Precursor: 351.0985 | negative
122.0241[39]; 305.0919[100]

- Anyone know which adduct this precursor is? [M+HCOO]-
- Monoisotopic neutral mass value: 306.1004
- MolecularFormula: C18H14N2O3
- Annotated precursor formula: C19H15N2O5-
- Name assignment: 2-(naphthalen-2-ylamino)-2-oxoethyl pyridine-3-carboxylate
- Structure, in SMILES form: O=C(COC(=O)c1cccnc1)Nc1ccc2ccccc2c1
- Which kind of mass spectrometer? Orbitrap ID-X
- Energy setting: 15% (normalized)
